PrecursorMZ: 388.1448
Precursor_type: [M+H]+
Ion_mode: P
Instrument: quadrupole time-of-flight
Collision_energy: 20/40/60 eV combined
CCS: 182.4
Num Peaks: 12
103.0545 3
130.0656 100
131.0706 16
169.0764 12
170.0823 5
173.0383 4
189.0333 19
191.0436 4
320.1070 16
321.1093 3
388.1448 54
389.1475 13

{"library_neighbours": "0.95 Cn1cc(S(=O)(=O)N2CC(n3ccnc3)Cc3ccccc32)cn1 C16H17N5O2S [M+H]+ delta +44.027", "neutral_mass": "387.1365", "candidate_formulas": "C18H21N5O3S (+2.6 ppm), C10H17F4N9O3 (-3.9 ppm), C15H19F2N5O5 (+5.4 ppm), C12H24Cl2FN7O2 (+5.9 ppm), C18H24F2NO4P (-9.2 ppm); 110 CHNOPSFCl formulas within 10 ppm", "formula": "C18H21N5O3S", "smiles": "COCCn1cc(S(=O)(=O)N2CC(n3ccnc3)Cc3ccccc32)cn1"}
